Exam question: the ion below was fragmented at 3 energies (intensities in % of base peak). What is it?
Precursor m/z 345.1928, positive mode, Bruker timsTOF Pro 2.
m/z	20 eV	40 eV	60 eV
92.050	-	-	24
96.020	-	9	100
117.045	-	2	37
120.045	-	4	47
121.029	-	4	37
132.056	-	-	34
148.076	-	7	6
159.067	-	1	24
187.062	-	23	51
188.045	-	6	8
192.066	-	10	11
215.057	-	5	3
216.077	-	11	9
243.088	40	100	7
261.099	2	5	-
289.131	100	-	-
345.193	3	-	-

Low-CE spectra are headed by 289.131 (C14H17N4O3+); high-CE spectra are headed by 96.020 (C3H2N3O+).
Adduct: [M+H]+
Fragments: 289.131 C14H17N4O3+; 243.088 C12H11N4O2+; 192.066 C10H10NO3+; 159.067 C8H7N4+; 132.056 C7H6N3+; 121.029 C7H5O2+; 96.020 C3H2N3O+
Formula: C18H24N4O3
Smiles: CCOC(=O)c1cccc(N(CC)C(=O)c2ncn(C(C)(C)C)n2)c1
